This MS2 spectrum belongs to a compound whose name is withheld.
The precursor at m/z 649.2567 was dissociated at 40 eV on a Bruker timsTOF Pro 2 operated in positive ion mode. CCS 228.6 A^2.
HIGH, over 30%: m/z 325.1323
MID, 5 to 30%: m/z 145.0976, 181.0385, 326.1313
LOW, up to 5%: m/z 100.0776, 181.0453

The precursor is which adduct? [2M+H]+
Neutral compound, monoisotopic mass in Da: 324.1241
Precursor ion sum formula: C32H43Cl2N4O6+
Which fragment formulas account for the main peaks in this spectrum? 145.0976 C6H13N2O2+; 100.0776 C5H10NO+
Calculated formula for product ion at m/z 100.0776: C5H10NO+
Which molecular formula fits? C16H21ClN2O3
What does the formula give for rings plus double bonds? 7
Which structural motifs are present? amide, methoxy, secondary amine, benzene ring, pyrrolidine, aryl chloride
Title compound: (2R,4S)-N-(9-chloro-2,3,4,5-tetrahydro-1-benzoxepin-5-yl)-4-methoxypyrrolidine-2-carboxamide
In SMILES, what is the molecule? COC1CNC(C(=O)NC2CCCOc3c(Cl)cccc32)C1
